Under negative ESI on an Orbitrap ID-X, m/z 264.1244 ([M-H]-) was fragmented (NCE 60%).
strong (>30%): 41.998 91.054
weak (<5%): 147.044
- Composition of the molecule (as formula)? C14H19NO4
- Assign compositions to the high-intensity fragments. 41.998 CNO-
- What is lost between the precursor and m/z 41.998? C13H18O3
- Identify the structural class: Carboxylic acids and derivatives / Amino acids, peptides, and analogues
- Best-matching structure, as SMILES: CC(C)(C)OC(=O)NC(Cc1ccccc1)C(=O)O
